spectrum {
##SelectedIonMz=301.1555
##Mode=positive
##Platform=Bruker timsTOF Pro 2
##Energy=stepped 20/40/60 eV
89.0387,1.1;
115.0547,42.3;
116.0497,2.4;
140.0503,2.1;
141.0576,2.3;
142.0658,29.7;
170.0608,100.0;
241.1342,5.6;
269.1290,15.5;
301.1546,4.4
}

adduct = [M+H]+
formula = C17H20N2O3
name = methyl 2-methyl-2-[N-methyl-1-(2-methylquinolin-8-yl)formamido]propanoate
smiles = COC(=O)C(C)(C)N(C)C(=O)c1cccc2ccc(C)nc12
